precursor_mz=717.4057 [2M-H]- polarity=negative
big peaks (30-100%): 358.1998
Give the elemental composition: C17H25N7O2. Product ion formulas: 358.1998 C17H24N7O2-. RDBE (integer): 9. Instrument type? Bruker timsTOF Pro 2. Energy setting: 20 eV. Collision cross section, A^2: 274.7.
